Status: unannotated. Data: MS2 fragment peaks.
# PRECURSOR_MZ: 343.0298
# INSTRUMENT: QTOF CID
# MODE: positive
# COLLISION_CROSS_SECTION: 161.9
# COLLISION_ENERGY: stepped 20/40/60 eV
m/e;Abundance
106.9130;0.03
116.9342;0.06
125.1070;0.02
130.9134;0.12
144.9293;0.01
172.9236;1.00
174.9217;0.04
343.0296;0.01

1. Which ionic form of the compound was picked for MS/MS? [M+H]+
2. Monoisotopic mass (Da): 342.0215
3. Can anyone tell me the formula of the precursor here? C13H16BrN2O4+
4. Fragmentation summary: 172.9236 C5H2BrO2+; 116.9342 C3H2Br+
5. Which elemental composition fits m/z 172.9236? C5H2BrO2+
6. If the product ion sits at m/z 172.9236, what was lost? C8H14N2O2
7. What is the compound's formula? C13H15BrN2O4
8. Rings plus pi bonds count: 7
9. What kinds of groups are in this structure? amide, imide, furan, aryl bromide
10. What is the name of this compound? 2-bromo-N-(1-methyl-2,5-dioxopyrrolidin-3-yl)-N-propylfuran-3-carboxamide
11. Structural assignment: CCCN(C(=O)c1ccoc1Br)C1CC(=O)N(C)C1=O
